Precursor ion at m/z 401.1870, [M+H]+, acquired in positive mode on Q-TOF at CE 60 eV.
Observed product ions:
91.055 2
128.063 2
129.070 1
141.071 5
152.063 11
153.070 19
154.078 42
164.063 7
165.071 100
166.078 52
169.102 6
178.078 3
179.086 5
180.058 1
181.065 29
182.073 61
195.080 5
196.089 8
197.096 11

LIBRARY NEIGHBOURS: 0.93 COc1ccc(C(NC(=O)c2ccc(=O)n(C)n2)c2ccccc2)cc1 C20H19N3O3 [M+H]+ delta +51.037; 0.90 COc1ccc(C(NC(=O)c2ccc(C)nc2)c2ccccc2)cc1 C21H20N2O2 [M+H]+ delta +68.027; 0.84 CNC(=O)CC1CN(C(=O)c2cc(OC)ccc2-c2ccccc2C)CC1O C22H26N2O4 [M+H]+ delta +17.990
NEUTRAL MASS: 400.1787
FORMULA: C25H24N2O3
FRAGMENTS: 197.096 C14H13O+; 182.073 C13H10O+; 181.065 C13H9O+; 166.078 C13H10+; 165.071 C13H9+; 154.078 C12H10+; 153.070 C12H9+; 152.063 C12H8+
SMILES: COc1cccc(C(NC(=O)c2ccc3c(c2)CCC(=O)N3C)c2ccccc2)c1
